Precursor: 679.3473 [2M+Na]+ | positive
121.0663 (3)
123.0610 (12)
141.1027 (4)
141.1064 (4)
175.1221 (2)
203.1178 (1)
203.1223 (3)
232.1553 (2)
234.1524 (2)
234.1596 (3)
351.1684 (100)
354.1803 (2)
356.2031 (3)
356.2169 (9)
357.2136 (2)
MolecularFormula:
C19H24N2O3
PRECURSOR_FORMULA:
C38H48N4NaO6+
Give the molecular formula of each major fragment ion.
351.1684 C19H24N2NaO3+
How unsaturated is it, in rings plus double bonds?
9
Structure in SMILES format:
O=C(Cc1ccc(N2CCCC2=O)cc1)N1CC2(CCOCC2)C1
Instrument:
Bruker timsTOF Pro 2
Collision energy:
60 eV
CCS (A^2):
262.9
